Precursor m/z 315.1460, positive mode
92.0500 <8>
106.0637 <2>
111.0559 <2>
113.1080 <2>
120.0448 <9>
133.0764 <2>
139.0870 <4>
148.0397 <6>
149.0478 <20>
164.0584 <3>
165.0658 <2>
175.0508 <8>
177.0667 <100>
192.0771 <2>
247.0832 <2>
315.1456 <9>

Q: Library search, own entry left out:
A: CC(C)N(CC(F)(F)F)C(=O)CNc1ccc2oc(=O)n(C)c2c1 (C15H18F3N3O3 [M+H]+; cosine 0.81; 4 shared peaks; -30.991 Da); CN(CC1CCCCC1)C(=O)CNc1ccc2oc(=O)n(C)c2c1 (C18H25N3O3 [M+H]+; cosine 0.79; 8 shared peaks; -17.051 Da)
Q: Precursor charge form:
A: [M+H]+
Q: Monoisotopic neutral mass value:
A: 314.1379
Q: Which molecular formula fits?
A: C16H18N4O3
Q: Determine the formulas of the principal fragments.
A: 177.0667 C9H9N2O2+; 175.0508 C9H7N2O2+; 148.0397 C8H6NO2+; 120.0448 C7H6NO+; 92.0500 C6H6N+
Q: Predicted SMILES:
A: Cn1c(=O)oc2ccc(NCc3nc(C4CCCC4)no3)cc21
Q: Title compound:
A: 5-{[(3-cyclopentyl-1,2,4-oxadiazol-5-yl)methyl]amino}-3-methyl-2,3-dihydro-1,3-benzoxazol-2-one
Q: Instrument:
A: Bruker timsTOF Pro 2
Q: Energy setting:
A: 20/40/60 eV combined
Q: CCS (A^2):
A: 181.9
